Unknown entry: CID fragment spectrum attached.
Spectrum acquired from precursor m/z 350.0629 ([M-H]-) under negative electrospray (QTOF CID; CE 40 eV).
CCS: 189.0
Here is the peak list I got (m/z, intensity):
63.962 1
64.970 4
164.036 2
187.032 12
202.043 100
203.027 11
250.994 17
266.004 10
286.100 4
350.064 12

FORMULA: C17H18ClNO3S
SMILES: O=S(=O)(NCC1CCCO1)c1ccc(-c2ccc(Cl)cc2)cc1
